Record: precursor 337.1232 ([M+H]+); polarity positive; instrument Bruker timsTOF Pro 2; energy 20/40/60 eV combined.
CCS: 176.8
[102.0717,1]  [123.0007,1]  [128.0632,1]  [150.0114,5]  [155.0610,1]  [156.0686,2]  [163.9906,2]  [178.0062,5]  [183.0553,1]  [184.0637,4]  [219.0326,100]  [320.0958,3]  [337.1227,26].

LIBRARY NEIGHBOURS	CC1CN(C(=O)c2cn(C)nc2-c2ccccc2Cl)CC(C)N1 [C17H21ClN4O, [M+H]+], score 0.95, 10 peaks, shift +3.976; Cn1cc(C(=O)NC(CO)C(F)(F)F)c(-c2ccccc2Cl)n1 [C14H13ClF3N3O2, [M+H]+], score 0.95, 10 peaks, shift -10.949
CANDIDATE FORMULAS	C13H19ClF2N4O2 (-1.6 ppm), C16H18ClFN4O (+1.8 ppm), C14H22F2N2OS2 (+5.2 ppm), C19H16F4O (+6.5 ppm), C18H21ClO4 (+9.2 ppm); 76 CHNOPSFCl formulas within 10 ppm
FORMULA	C16H18ClFN4O
NAME	3-(2-chlorophenyl)-N-{[(2S,4S)-4-fluoropyrrolidin-2-yl]methyl}-1-methyl-1H-pyrazole-4-carboxamide
SMILES	c1cccc(Cl)c1-c1nn(C)cc1C(=O)NCC1CC(F)CN1
